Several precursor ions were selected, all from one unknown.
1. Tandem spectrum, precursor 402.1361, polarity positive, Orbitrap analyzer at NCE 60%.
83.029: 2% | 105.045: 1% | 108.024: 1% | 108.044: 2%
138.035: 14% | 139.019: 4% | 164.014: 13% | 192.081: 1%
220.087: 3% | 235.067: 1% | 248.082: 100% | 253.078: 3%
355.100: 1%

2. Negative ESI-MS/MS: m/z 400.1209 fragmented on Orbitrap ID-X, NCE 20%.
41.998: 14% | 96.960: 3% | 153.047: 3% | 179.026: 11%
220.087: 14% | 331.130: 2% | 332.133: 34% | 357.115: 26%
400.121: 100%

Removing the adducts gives 401.1288 from 402.1361 as [M+H]+; 401.1282 from 400.1209 as [M-H]-.
Question: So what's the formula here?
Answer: C22H16FN5O2
Question: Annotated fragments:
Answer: from the [M-H]- precursor, 357.115 C21H14FN4O-, 220.087 C14H10N3-, 179.026 C8H4FN2O2-, 41.998 CNO-
Question: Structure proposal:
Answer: NC(=O)c1cc(NC(=O)c2cn(-c3ccccc3)nc2-c2ccncc2)ccc1F
